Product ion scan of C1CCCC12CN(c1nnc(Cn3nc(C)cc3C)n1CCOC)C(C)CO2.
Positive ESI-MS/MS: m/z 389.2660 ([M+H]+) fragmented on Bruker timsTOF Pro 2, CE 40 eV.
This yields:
{(389.2665;36) | (293.1976;36) | (235.1558;51) | (233.1516;33) | (213.1350;100) | (155.0931;56) | (109.0764;31) | (97.0764;32)}
